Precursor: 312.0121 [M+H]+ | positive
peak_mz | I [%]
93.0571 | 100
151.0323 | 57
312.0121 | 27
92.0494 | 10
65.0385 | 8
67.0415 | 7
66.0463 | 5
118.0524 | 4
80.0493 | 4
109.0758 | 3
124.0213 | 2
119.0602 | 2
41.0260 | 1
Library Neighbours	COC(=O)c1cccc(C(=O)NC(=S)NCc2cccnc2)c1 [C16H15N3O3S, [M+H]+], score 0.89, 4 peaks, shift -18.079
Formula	C13H11Cl2N3S
Fragments	151.0323 C7H7N2S+, 93.0571 C6H7N+, 92.0494 C6H6N+, 80.0493 C5H6N+
Smiles	S=C(NCc1ccncc1)Nc1ccc(Cl)cc1Cl
Instrument	Orbitrap ID-X, MSn scans merged into one pseudo-MS2
Collision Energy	stepped or merged NCE 20/30/40/60
